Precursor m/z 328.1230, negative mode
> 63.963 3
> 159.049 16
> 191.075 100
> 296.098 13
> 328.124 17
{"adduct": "[M-H]-", "neutral_mass": "329.1297", "formula": "C15H23NO5S", "fragments": "296.098 C14H18NO4S-; 191.075 C8H15O3S-; 159.049 C7H11O2S-", "neutral_losses": "CH4O (methanol) to 296.098", "rdbe": "5", "name": "2-cyclopentyl-N-[2-hydroxy-6-(hydroxymethyl)phenyl]-2-methoxyethane-1-sulfonamide", "smiles": "COC(CS(=O)(=O)Nc1c(O)cccc1CO)C1CCCC1", "instrument": "Bruker timsTOF Pro 2", "collision_energy": "20/40/60 eV combined", "ccs": "173.8"}
